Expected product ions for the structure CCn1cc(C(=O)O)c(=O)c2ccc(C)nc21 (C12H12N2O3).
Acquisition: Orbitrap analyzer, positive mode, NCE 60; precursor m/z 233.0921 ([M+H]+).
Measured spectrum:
ProductMz: 53.0385 95.0491 104.0494 131.0603 143.0603 159.0552 187.0502 205.0607
Relative intensity: 2 3 48 63 6 100 35 71
